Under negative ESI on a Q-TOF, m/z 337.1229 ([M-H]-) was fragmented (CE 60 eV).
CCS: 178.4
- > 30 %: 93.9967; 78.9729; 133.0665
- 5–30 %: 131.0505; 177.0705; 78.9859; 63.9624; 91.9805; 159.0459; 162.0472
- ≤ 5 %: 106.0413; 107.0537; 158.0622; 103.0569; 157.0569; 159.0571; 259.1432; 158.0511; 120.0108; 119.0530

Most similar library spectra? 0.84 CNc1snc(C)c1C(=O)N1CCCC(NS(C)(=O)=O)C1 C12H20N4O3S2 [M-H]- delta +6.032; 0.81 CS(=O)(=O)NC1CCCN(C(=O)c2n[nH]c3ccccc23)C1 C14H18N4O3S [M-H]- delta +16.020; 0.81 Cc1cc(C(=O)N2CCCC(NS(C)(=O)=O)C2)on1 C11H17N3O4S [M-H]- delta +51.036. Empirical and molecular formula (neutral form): C16H22N2O4S. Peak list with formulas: 133.0665 C9H9O-; 93.9967 CH4NO2S-; 78.9729 HNO2S-. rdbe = 7. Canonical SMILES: CS(=O)(=O)NC1CCCN(C(=O)C2COc3ccccc3C2)C1.
